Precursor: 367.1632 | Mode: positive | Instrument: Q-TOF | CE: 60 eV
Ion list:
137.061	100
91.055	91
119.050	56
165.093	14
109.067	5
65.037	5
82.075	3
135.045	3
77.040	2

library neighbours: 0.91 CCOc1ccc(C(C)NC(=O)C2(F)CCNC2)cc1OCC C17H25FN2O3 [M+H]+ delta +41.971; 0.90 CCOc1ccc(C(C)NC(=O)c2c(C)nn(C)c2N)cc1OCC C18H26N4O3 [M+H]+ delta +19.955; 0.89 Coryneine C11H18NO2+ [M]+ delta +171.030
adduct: [M+Na]+
formula: C19H24N2O4
diagnostic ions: 91.055 = benzyl/tropylium; 77.040 = phenyl
smiles: CCOc1ccc(C(C)NC(=O)c2coc(C3CC3)n2)cc1OCC
name: 2-cyclopropyl-N-[1-(3,4-diethoxyphenyl)ethyl]-1,3-oxazole-4-carboxamide
